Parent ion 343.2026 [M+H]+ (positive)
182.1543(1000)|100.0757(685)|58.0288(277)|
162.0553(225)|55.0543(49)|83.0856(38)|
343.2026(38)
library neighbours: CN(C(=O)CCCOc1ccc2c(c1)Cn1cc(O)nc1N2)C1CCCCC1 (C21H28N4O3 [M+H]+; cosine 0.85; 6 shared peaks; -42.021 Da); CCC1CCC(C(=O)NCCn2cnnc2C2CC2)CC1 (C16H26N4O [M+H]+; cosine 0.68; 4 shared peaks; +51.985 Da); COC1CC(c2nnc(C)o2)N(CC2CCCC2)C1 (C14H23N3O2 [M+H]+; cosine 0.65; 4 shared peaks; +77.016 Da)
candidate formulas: C17H27FN2O4 (-0.5 ppm), C17H33ClF2S (-1.8 ppm), C20H26N2O3 (+2.9 ppm); 20 CHNOPSFCl formulas within 5 ppm
formula: C20H26N2O3
fragments: 182.1543 C11H20NO+, 162.0553 C9H8NO2+, 100.0757 C5H10NO+, 58.0288 C2H4NO+, 55.0543 C4H7+
class: Quinolones and derivatives
smiles: CN(C(=O)CCCOc1ccc2[nH]c(=O)ccc2c1)C1CCCCC1
name: cilostamide
instrument: Orbitrap ID-X
collision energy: merged NCE 20/30/60
